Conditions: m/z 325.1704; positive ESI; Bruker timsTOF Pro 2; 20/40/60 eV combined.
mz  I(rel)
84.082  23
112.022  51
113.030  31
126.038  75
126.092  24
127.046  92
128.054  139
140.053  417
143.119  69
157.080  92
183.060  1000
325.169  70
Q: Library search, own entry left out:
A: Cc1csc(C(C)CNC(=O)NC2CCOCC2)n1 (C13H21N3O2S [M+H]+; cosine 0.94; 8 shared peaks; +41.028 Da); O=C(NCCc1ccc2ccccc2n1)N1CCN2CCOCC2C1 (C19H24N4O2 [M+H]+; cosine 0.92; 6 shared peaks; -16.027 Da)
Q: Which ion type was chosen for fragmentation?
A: [M+H]+
Q: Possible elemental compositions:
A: C12H25FN4O3S (-0.1 ppm), C15H24N4O2S (+3.5 ppm), C13H26FN2O4P (+5.2 ppm), C17H22F2N2O2 (-5.6 ppm); 31 CHNOPSFCl formulas within 10 ppm
Q: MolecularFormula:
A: C15H24N4O2S
Q: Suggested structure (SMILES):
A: c1(C)csc(C(C)CNC(=O)NC2CCN(C(C)=O)CC2)n1
